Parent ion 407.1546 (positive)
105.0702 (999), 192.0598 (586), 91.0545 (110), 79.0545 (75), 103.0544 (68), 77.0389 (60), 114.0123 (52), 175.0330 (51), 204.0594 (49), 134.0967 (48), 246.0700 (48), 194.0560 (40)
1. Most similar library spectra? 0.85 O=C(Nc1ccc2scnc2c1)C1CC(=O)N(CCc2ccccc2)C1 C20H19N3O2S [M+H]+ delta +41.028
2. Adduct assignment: [M+H]+
3. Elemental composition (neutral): C22H22N4O2S
4. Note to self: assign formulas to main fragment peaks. 192.0598 C9H10N3S+; 175.0330 C9H7N2S+; 114.0123 C3H4N3S+; 105.0702 C8H9+; 103.0544 C8H7+; 91.0545 C7H7+; 79.0545 C6H7+; 77.0389 C6H5+
5. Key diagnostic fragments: 91.0545 = benzyl/tropylium; 77.0389 = phenyl
6. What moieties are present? amide; lactam; benzene ring
7. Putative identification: N-(5-benzyl-1,3,4-thiadiazol-2-yl)-5-oxo-1-(2-phenylethyl)pyrrolidine-3-carboxamide
8. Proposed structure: O=C(Nc1nnc(Cc2ccccc2)s1)C1CC(=O)N(CCc2ccccc2)C1
9. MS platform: Bruker timsTOF Pro 2
10. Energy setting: 60 eV
11. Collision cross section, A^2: 195.5
